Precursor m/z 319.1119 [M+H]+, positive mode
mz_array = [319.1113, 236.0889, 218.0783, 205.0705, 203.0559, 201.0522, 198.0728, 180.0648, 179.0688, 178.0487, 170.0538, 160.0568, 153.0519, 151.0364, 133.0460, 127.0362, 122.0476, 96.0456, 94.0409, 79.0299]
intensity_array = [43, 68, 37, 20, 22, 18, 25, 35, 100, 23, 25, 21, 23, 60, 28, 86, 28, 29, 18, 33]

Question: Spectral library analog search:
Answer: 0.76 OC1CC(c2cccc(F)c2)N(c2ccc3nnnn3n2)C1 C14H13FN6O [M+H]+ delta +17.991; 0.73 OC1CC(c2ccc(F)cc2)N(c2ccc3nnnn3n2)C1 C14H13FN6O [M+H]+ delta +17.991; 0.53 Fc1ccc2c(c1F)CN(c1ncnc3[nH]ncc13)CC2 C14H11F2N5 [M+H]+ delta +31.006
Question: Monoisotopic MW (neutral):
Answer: 318.1041
Question: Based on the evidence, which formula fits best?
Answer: C14H12F2N6O
Question: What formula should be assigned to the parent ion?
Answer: C14H13F2N6O+
Question: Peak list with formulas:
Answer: 198.0728 C10H10F2NO+; 179.0688 C6H7N6O+; 178.0487 C10H6F2N+
Question: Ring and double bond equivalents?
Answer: 11
Question: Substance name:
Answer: 5-(2,5-difluorophenyl)-1-{[1,2,3,4]tetrazolo[1,5-b]pyridazin-6-yl}pyrrolidin-3-ol
Question: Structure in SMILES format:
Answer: OC1CC(c2cc(F)ccc2F)N(c2ccc3nnnn3n2)C1
Question: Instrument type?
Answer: Bruker timsTOF Pro 2
Question: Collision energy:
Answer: 40 eV
Question: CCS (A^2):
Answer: 171.2
